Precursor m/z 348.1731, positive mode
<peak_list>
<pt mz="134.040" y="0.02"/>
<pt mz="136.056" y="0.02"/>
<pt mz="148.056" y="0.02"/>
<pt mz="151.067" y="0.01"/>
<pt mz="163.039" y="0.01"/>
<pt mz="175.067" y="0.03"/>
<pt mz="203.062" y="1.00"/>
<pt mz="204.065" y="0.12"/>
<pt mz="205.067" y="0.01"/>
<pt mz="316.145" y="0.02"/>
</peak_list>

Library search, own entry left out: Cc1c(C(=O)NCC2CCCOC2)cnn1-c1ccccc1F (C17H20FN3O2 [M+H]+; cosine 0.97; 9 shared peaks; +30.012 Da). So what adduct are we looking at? [M+H]+. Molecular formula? C18H22FN3O3. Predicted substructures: amide; methoxy; benzene ring; pyrrolidine; pyrazole; aryl fluoride. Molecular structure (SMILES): COCC1CC(OC)CN1C(=O)c1cnn(-c2ccc(F)cc2)c1C. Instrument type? Bruker timsTOF Pro 2. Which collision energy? 40 eV. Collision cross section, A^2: 184.1.
